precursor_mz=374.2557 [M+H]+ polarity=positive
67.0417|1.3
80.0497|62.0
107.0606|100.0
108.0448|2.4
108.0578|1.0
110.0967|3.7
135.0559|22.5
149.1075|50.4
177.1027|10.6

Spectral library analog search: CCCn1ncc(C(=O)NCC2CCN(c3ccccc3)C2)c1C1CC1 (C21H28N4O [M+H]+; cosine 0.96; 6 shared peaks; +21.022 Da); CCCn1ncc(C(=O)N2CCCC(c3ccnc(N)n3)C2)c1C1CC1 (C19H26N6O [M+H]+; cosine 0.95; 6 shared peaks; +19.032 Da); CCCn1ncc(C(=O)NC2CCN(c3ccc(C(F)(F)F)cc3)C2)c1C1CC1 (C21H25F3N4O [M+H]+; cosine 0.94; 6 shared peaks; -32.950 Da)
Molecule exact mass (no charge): 373.2478
Candidate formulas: C20H31N5O2 (+1.7 ppm), C19H36ClN3O2 (-3.2 ppm), C14H33F2N5O4 (-4.4 ppm), C15H29F2N9 (-8.0 ppm); 20 CHNOPSFCl formulas within 10 ppm
Q: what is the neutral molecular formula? C20H31N5O2
Give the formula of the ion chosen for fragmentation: C20H32N5O2+
Annotate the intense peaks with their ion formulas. 177.1027 C10H13N2O+; 149.1075 C9H13N2+; 135.0559 C7H7N2O+; 107.0606 C6H7N2+; 80.0497 C5H6N+
Fragment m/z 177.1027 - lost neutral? C10H19N3O
Q: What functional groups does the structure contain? amide; tertiary amine; piperidine; pyrrolidine; pyrazole
Annotated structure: CCCn1ncc(C(=O)N2CCC(N3CCCC3C(N)=O)CC2)c1C1CC1
MS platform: Bruker timsTOF Pro 2
CE: 60 eV
CCS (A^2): 197.4
